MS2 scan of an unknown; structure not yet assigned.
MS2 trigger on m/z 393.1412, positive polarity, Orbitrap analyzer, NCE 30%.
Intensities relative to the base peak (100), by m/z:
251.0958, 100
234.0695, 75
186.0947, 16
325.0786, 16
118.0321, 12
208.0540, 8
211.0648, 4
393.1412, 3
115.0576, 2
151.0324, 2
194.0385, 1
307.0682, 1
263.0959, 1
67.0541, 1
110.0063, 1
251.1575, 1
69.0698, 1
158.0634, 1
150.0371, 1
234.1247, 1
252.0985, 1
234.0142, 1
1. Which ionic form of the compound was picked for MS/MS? [M+H]+
2. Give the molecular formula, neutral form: C18H24N4O2S2
3. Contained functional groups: amide, thioether, thiophene
4. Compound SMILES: O=C(CSC1CCCC1)NCCn1nc(-c2cccs2)n(C2CC2)c1=O
